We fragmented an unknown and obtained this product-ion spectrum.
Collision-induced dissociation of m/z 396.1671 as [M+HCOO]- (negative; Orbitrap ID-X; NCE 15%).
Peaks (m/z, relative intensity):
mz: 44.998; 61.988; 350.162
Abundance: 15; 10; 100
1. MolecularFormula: C19H21N5O2
2. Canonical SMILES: CN(C)c1cncc(OC2CCN(C(=O)c3ccc4[nH]ccc4c3)C2)n1
